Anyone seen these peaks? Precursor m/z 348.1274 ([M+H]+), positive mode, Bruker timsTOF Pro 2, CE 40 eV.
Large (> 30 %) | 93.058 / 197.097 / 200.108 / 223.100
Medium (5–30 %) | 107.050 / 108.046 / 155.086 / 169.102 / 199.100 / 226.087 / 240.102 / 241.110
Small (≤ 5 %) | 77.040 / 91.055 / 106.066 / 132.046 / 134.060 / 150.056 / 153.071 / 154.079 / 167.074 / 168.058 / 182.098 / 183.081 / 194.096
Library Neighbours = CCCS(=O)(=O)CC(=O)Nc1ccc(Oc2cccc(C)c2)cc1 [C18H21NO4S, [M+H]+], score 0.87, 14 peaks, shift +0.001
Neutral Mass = 347.1191
Formula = C18H21NO4S
Fragments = 241.110 C15H15NO2+, 200.108 C13H14NO+, 93.058 C6H7N+
Groups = amide, sulfone, benzene ring
Smiles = CCCS(=O)(=O)CC(=O)Nc1ccc(Oc2ccc(C)cc2)cc1
Name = N-[4-(4-methylphenoxy)phenyl]-2-(propane-1-sulfonyl)acetamide
